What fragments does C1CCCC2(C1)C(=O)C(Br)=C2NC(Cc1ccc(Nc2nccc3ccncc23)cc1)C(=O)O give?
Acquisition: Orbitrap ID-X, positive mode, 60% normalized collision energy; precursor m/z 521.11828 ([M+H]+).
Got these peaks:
- "67.05373","4.7" [C5H7+]
- "79.05368","7.0" [C6H7+]
- "95.08498","10.6" [C7H11+]
- "105.06932","4.4" [C8H9+]
- "123.07993","16.3" [C8H11O+]
- "220.08710","6.1"
- "233.09495","11.2"
- "234.10255","100.0"
- "235.11041","7.7"
- "246.10269","14.1"
- "248.11829","24.5"
- "263.12933","18.3"
